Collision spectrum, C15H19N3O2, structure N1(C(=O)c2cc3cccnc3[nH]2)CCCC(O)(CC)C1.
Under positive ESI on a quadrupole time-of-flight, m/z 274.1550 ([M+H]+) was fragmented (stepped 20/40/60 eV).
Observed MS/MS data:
strong (>30%): 145.0407 117.0455
medium (5-30%): 274.1553 256.1448 112.1127 90.0344
